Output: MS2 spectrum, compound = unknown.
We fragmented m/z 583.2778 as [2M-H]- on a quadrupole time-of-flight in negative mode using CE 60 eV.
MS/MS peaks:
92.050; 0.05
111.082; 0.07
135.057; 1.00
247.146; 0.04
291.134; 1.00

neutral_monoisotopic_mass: 292.1423
Annotated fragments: 291.134 C15H19N2O4-, 135.057 C7H7N2O-, 111.082 C7H11O-
Give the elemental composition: C15H20N2O4
Note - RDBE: 7
Functional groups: carboxylic acid, amide, pyridine
Elucidated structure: Cc1ccc(C(=O)NCC(C(=O)O)C2CCOCC2)cn1
Known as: 3-[(6-methylpyridin-3-yl)formamido]-2-(oxan-4-yl)propanoic acid
